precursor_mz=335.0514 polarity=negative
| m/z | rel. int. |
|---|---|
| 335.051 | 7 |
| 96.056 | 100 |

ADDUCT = [M-H]-
FORMULA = C14H17BrN4O
SMILES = Cc1nc(C)n(CC(C)C(=O)Nc2ccc(Br)cc2)n1
NAME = N-(4-bromophenyl)-3-(3,5-dimethyl-1H-1,2,4-triazol-1-yl)-2-methylpropanamide
INSTRUMENT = Orbitrap ID-X
COLLISION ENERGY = NCE 30
